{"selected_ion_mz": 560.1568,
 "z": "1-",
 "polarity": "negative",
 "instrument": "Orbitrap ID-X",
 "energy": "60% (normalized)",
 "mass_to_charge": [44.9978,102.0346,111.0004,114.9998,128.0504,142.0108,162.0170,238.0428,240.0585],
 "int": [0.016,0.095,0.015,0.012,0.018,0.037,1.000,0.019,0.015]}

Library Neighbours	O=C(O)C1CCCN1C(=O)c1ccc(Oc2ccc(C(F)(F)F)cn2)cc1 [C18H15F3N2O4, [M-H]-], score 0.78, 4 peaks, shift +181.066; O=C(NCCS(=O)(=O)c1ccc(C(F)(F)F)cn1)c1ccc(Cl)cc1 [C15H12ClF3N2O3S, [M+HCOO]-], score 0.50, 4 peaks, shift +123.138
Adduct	[M+HCOO]-
Candidate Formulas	C27H25ClF3N3O2 (-0.3 ppm), C16H30ClF4N5O5S (-1.2 ppm), C18H33N3O10S2 (-4.2 ppm), C26H25N7OS2 (+4.7 ppm), C21H27ClF5N3O4 (-4.7 ppm); 206 CHNOPSFCl formulas within 5 ppm
Formula	C27H25ClF3N3O2
Smiles	CC(NC(=O)C(C)(C)Oc1ccc(C(F)(F)F)cn1)C(Cc1ccc(Cl)cc1)c1cccc(C#N)c1
